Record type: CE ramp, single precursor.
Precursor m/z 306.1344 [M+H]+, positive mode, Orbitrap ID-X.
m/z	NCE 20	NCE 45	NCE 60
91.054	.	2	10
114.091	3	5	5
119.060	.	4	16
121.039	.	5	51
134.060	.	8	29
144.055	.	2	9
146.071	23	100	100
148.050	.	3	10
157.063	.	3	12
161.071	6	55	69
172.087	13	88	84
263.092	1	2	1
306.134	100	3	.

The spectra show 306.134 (C17H16N5O+) as the strongest signal at low energy, with 146.071 (C8H8N3+) taking its place at high energy.
Q: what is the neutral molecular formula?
C17H15N5O
Compound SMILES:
N#Cc1ccc(N2CCN(c3nc4ccccc4o3)CC2)nc1
Molecule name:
6-[4-(1,3-benzoxazol-2-yl)piperazin-1-yl]pyridine-3-carbonitrile
